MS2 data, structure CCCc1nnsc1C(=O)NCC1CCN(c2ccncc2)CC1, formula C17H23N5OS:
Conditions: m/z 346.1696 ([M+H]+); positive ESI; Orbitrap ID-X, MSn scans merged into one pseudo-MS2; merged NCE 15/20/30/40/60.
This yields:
190.1338 100
318.1634 78
192.1494 68
175.1229 59
121.0759 33
258.1965 31
94.0650 15
95.0602 14
